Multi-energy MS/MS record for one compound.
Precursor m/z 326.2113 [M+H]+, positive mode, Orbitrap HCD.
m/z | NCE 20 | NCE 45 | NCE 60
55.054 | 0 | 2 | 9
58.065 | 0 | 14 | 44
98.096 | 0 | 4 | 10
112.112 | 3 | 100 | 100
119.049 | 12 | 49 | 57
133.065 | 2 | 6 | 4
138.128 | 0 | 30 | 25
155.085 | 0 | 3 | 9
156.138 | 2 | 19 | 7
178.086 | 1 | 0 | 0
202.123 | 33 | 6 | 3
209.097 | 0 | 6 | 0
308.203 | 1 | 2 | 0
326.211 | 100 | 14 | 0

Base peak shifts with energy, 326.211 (C21H28NO2+) first, then 112.112 (C7H14N+) at the top of the ramp.
Question: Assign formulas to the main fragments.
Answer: 202.123 C13H16NO+, 156.138 C9H18NO+, 138.128 C9H16N+, 119.049 C8H7O+, 112.112 C7H14N+, 98.096 C6H12N+, 58.065 C3H8N+
Question: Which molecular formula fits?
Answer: C21H27NO2
Question: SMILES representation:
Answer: c1cccc(-c2ccccc2OCC(O)CN2CCCCCC2)c1
